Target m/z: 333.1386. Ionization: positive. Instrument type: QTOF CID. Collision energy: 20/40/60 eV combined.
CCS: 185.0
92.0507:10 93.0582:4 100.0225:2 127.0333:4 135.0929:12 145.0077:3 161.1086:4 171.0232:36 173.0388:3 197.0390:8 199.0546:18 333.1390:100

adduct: [M+H]+
formula: C16H20N4O2S
smiles: O(CC)C(=O)c1cnc(N2CCN(Cc3ccccn3)CC2)s1
